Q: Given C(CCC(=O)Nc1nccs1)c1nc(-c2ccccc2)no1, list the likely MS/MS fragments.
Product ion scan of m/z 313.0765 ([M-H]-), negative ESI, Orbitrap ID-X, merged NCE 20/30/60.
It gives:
strong (>30%): 313.0762 99.0018
medium (5-30%): 169.0322 141.0122 65.0143 63.9620
weak (<5%): 71.9911
